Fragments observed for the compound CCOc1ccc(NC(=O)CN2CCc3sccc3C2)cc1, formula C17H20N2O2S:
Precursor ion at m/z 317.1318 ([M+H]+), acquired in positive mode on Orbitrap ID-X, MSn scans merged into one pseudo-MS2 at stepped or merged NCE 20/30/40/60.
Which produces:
152.0529 (100, C8H10NS+), 150.0914 (80, C9H12NO+), 42.0338 (35, C2H4N+), 122.0600 (35, C7H8NO+), 207.1131 (31, C11H15N2O2+), 317.1319 (24, C17H21N2O2S+), 94.0413 (22, C6H6O+), 123.0262 (16, C7H7S+), 65.0385 (11, C5H5+), 79.0541 (5, C6H7+), 138.0915 (5, C8H12NO+), 95.0491 (4, C6H7O+)
